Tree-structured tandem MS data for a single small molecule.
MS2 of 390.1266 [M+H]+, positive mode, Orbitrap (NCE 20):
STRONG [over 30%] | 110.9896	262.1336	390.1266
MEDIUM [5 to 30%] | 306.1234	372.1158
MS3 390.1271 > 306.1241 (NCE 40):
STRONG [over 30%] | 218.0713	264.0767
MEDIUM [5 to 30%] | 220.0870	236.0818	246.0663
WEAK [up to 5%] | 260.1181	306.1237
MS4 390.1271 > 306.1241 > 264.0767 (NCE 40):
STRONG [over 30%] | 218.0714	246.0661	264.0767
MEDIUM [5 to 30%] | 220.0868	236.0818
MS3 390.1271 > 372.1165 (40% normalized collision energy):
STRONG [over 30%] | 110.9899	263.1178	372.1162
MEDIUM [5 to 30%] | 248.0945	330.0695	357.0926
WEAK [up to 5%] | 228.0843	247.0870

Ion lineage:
C22H20N3O2S+ -(C4H4S)-> C18H16N3O2+ -(C3H6)-> C15H10N3O2+
C22H20N3O2S+ -(H2O)-> C22H18N3OS+
formula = C22H19N3O2S
class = Benzenoids > Benzene and substituted derivatives > Anilides
smiles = CC(C)c1ccc(NC(=O)c2cccs2)c(-c2nc3ccccc3[nH]c2=O)c1
